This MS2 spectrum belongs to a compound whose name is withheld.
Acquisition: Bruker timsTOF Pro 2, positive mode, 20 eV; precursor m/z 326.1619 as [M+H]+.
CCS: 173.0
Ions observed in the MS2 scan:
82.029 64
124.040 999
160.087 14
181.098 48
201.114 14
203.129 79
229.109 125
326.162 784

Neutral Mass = 325.1539
Fragments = 229.109 C12H13N4O+, 203.129 C11H15N4+, 181.098 C9H13N2O2+, 124.040 C6H6NO2+, 82.029 C4H4NO+
Formula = C17H19N5O2
Smiles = Cc1noc(C)c1C(=O)N1CCCN(c2ncccc2C#N)CC1
